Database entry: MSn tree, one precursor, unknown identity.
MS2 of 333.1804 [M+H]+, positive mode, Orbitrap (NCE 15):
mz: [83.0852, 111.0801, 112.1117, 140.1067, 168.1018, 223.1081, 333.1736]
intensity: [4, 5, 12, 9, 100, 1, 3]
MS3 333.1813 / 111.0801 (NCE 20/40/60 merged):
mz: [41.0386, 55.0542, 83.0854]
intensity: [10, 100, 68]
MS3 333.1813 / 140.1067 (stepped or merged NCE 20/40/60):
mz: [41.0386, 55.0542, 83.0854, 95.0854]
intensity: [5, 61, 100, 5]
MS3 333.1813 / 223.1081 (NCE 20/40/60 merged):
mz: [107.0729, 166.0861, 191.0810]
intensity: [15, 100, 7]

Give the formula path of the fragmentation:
C18H25N2O4+, minus C11H14N2O3 gives C7H11O+
C18H25N2O4+, minus C10H11NO3 gives C8H14NO+
C18H25N2O4+, minus C7H10O gives C11H15N2O3+
FORMULA: C18H24N2O4
SMILES: COC(=O)c1ccc(NC(=O)CNC(=O)C2CCCCC2)c(C)c1
